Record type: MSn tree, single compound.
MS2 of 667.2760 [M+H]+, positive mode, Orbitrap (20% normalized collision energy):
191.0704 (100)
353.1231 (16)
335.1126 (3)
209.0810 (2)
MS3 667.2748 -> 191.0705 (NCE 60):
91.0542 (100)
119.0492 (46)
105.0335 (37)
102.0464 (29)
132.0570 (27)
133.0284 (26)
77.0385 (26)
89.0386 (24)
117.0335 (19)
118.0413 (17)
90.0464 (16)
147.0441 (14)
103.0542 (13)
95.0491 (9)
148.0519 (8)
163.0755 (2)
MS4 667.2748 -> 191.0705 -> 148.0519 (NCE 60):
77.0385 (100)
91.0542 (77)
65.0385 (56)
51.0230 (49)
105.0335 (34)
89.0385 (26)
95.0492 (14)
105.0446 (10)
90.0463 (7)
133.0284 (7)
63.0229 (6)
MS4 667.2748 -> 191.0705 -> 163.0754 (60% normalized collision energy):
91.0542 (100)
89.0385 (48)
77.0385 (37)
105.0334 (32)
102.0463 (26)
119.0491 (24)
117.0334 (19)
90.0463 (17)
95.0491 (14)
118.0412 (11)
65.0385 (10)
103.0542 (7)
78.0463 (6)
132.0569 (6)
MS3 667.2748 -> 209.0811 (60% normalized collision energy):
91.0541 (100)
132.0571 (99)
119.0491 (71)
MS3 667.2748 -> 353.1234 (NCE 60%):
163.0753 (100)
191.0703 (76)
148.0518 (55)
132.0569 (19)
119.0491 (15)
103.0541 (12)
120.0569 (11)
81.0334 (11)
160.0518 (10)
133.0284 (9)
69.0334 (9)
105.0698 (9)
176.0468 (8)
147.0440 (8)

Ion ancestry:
C36H43O12+ -(C25H32O9)-> C11H11O3+ -(C2H3O)-> C9H8O2+
C36H43O12+ -(C25H32O9)-> C11H11O3+ -(CO)-> C10H11O2+
C36H43O12+ -(C25H30O8)-> C11H13O4+
C36H43O12+ -(C19H22O4)-> C17H21O8+
Formula: C36H42O12
Class: Diarylheptanoids / Linear diarylheptanoids
Smiles: COc1ccc(C=CC(=O)OCC2OC(OC(CCc3ccc(O)cc3)CC(=O)CCc3ccc(O)cc3)C(O)C(O)C2O)cc1OC
